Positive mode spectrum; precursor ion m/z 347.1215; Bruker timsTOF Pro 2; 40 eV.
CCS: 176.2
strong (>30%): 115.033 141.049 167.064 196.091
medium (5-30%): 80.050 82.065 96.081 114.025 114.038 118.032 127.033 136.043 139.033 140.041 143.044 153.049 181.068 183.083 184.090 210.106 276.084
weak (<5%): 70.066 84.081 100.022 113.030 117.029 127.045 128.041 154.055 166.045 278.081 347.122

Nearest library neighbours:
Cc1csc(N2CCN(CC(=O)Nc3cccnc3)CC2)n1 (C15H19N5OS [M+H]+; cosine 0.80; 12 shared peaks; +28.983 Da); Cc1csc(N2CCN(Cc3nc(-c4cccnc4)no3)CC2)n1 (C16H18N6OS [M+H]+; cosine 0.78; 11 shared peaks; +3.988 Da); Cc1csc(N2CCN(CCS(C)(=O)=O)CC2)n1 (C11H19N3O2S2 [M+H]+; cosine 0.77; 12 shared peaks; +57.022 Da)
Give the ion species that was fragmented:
[M+H]+
Which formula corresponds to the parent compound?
C13H22N4O3S2
Contained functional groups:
amide, sulfone, tertiary amine, piperazine, thiazole
Putative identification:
3-{2-[4-(4-methyl-1,3-thiazol-2-yl)piperazin-1-yl]ethanesulfonyl}propanamide
Predicted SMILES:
c1(C)csc(N2CCN(CCS(=O)(=O)CCC(N)=O)CC2)n1
